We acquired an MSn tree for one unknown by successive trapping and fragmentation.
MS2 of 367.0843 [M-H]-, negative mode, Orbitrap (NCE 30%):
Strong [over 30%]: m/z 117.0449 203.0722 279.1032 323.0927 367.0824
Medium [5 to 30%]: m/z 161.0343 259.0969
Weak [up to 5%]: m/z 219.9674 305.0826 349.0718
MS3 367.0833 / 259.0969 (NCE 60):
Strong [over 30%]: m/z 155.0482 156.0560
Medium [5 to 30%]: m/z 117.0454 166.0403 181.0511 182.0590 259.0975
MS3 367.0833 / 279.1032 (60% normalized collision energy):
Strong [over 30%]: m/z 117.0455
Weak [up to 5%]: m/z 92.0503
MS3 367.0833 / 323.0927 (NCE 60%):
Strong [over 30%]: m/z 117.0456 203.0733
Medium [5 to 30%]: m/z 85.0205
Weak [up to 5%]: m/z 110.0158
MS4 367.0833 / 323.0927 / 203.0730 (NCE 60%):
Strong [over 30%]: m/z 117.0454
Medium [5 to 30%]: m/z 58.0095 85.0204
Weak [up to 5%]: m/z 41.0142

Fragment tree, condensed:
C18H12FN4O4-, minus C2HFO4 gives C16H11N4-
C18H12FN4O4-, minus C2O4 gives C16H12FN4-
C18H12FN4O4-, minus CO2 gives C17H12FN4O2-, minus C7H4O2 gives C10H8FN4-
1. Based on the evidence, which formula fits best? C18H13FN4O4
2. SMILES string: O=C(O)c1ccc(Nc2nc(Nc3cccc(C(=O)O)c3)ncc2F)cc1
